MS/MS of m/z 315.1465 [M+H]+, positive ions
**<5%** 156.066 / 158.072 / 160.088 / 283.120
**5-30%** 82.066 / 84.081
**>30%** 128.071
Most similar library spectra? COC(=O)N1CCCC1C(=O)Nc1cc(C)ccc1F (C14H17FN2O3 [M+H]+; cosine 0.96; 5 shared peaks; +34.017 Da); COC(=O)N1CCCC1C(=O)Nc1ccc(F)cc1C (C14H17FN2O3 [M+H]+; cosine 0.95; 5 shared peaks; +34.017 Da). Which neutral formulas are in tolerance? C15H26Cl2F2 (+4.0 ppm), C16H18N4O3 (+4.2 ppm), C16H18F4N2 (-4.4 ppm), C16H26O2S2 (+5.7 ppm), C14H28Cl2O3 (-7.4 ppm); 40 CHNOPSFCl formulas within 10 ppm. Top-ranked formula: C16H18N4O3. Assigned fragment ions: 283.120 C15H15N4O2+, 128.071 C6H10NO2+, 84.081 C5H10N+, 82.066 C5H8N+. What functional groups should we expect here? amide, methoxy, carbamate, benzene ring, pyrrolidine, pyrazole. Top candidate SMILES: COC(=O)N1CCCC1C(=O)Nc1ccc(-c2cc[nH]n2)cc1. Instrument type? Bruker timsTOF Pro 2. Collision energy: 20/40/60 eV combined.
